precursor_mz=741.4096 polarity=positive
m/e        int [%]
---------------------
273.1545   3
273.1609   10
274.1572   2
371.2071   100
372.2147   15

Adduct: [2M+H]+
Neutral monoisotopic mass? 370.2005
Neutral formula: C20H26N4O3
Formula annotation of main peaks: 371.2071 C20H27N4O3+; 273.1609 C16H21N2O2+
Proposed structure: C=CCOc1ccccc1C(=O)N1CCN(C(C)c2nc(CC)no2)CC1
MS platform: Bruker timsTOF Pro 2
Collision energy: 20 eV
CCS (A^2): 275.9
